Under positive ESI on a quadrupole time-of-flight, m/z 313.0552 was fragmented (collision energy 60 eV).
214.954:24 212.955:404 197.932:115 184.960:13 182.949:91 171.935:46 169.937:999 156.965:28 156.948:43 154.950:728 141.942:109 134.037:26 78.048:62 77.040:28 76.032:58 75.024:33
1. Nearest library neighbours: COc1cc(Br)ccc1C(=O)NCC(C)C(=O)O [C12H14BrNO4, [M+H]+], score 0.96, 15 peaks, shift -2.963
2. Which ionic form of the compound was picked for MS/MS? [M+H]+
3. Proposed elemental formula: C13H17BrN2O2
4. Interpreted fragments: 212.955 C8H6BrO2+; 197.932 C7H3BrO2+; 169.937 C6H3BrO+; 154.950 C6H4Br+; 141.942 C5H3Br+
5. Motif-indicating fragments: 77.040 = phenyl
6. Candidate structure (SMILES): COc1cc(Br)ccc1C(=O)N1CCC(N)CC1
